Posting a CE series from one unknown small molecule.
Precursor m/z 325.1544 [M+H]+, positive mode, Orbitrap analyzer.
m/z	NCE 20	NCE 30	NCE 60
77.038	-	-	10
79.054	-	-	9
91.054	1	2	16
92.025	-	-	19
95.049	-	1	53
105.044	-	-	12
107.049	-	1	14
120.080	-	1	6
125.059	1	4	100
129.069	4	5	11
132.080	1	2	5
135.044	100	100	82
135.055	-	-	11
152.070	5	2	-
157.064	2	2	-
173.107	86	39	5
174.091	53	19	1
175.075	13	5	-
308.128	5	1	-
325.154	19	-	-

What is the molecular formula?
C19H20N2O3
2D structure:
COc1cccc(C(=O)NC2CCC(=O)NC2c2ccccc2)c1
